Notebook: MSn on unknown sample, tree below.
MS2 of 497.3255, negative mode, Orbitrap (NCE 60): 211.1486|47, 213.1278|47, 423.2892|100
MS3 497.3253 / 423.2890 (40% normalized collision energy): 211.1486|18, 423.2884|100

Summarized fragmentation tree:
C31H45O5-, minus C3H6O2 gives C28H39O3-
State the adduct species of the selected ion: [M-H]-
Give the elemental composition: C31H46O5
Biosynthetic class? Terpenoids / Triterpenoids
Connectivity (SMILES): C=C(CCC(C(=O)O)C1C(O)CC2(C)C3=CCC(C(=C)C)C(C)(CCC(=O)O)C3=CCC12C)C(C)C
Compound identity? Poricoic acid A
